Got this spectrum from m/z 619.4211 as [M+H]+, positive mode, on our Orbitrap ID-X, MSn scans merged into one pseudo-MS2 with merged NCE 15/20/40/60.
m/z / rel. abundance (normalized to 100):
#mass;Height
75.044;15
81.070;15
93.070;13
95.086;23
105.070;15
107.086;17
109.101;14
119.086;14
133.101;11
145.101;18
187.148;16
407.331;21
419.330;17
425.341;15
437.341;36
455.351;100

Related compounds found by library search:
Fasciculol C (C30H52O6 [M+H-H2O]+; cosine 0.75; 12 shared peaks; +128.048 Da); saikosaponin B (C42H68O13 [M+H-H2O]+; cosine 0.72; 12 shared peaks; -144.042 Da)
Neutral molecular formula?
C36H58O8
Which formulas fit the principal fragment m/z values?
455.351 C30H47O3+; 437.341 C30H45O2+; 419.330 C30H43O+; 407.331 C29H43O+; 187.148 C14H19+; 145.101 C11H13+; 107.086 C8H11+; 95.086 C7H11+
Any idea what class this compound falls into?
Lipids and lipid-like molecules / Prenol lipids
Metabolite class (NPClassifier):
Terpenoids > Triterpenoids
Output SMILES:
CC1OC(OC2CCC3(C)C(CCC4(C)C3C=CC35OCC6(CCC(C)(C)CC63)C(O)CC45C)C2(C)CO)C(O)C(O)C1O
Most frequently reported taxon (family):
Apiaceae
